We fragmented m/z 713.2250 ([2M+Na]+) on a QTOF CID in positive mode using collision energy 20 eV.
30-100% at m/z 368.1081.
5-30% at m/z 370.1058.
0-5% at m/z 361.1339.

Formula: C14H23N3O3S2
